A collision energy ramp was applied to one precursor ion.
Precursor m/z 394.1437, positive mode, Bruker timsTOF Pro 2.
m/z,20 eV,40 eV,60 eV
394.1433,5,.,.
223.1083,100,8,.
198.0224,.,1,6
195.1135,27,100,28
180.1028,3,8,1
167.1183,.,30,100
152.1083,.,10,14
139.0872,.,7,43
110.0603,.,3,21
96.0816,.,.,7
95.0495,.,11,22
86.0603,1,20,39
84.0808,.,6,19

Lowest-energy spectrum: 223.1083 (C11H15N2O3+) on top. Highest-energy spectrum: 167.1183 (C9H15N2O+) on top.
Adduct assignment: [M+H]+. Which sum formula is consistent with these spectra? C18H23N3O5S. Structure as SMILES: CS(=O)(=O)c1cccc(NC(=O)CCCN2C(=O)NC3(CCCC3)C2=O)c1.
